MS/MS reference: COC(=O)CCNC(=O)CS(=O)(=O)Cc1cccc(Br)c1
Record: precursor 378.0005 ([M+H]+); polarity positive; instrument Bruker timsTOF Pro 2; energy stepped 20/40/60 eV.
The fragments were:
peak_list = {89.039: (6, "C7H5+"), 90.047: (12, "C7H6+"), 168.965: (100, "C7H6Br+"), 240.002: 6, 303.964: (12, "C10H11BrNO3S+"), 345.975: (49, "C12H13BrNO4S+")}
CCS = 169.0
